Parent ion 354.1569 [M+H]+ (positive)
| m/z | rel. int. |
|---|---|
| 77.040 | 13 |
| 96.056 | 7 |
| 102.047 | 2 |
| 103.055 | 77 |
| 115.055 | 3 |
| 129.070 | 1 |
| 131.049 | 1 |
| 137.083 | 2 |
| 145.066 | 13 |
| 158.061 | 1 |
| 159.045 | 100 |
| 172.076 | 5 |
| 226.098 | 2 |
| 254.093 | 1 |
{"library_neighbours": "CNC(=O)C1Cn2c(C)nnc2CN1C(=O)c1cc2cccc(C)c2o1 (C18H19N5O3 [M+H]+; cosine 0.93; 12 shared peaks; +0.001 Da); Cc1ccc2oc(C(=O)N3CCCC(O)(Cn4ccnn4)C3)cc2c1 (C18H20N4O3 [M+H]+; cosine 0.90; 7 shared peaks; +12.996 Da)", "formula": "C18H19N5O3", "diagnostic_ions": "77.040 = phenyl", "groups": "amide; benzene ring; furan", "smiles": "CNC(=O)C1Cn2c(C)nnc2CN1C(=O)c1cc2cc(C)ccc2o1", "instrument": "Bruker timsTOF Pro 2", "collision_energy": "60 eV", "ccs": "188.1"}
